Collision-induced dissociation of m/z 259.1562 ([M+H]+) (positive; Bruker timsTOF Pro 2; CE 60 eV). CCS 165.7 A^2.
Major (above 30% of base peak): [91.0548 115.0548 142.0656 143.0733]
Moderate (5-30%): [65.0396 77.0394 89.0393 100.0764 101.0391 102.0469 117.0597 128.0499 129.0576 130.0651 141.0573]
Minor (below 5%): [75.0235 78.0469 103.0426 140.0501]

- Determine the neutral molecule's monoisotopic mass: 258.1481
- Elemental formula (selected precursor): C14H19N4O+
- Which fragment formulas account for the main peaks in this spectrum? 100.0764 C5H10NO+; 91.0548 C7H7+; 89.0393 C7H5+; 77.0394 C6H5+; 65.0396 C5H5+
- Looking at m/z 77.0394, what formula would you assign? C6H5+
- From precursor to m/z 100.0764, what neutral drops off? C9H9N3
- Any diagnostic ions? 100.0764 = methylene-morpholinium, 77.0394 = phenyl
- Assigned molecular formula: C14H18N4O
- how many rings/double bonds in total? 8
- Moieties: tertiary amine; benzene ring; morpholine
- Record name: 4-{[1-(4-methylphenyl)-1H-1,2,3-triazol-4-yl]methyl}morpholine
- Resolved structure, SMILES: Cc1ccc(-n2cc(CN3CCOCC3)nn2)cc1
